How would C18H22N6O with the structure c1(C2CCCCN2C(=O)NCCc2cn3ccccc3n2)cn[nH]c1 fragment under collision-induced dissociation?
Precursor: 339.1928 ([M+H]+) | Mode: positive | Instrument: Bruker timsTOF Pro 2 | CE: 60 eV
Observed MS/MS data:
Abundant, > 30 %:
145.077,132.069
Less abundant, 5–30 %:
188.082,131.061,107.061,81.045,80.050,78.034
CCS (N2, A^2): 181.2
